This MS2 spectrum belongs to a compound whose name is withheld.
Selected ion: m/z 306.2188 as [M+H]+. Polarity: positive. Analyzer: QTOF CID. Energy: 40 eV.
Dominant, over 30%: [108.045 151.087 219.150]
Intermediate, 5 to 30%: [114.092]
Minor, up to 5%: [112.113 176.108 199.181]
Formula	C17H27N3O2
Smiles	Cc1[nH]ccc1C(=O)N(CCN1CCOCC1)C1CCCC1
